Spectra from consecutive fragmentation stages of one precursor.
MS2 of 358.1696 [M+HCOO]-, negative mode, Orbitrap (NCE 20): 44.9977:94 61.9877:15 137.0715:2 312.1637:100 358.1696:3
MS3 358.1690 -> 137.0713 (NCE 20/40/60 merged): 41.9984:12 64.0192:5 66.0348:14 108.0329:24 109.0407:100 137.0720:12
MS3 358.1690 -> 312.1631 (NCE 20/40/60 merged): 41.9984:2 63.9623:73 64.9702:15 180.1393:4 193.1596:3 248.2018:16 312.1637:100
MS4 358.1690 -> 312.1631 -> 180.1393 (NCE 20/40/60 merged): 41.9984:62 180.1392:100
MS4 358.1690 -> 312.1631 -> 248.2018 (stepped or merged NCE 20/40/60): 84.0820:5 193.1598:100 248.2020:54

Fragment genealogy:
C17H28NO5S- -(CH2O2)-> C16H26NO3S- -(C5H8O2S)-> C11H18NO-
C17H28NO5S- -(CH2O2)-> C16H26NO3S- -(O2S)-> C16H26NO-
Which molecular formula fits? C16H27NO3S. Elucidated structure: O=C(NC1CCS(=O)(=O)CC1)C1CCC2CCCCC2C1.
